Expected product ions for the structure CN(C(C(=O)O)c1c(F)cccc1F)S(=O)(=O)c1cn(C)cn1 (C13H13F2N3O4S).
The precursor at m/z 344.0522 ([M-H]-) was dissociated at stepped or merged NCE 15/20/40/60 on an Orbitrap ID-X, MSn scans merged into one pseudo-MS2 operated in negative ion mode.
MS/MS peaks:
40.0191 21
54.0348 7
63.9623 46
67.0300 3
80.0379 3
81.0457 100
145.0075 85
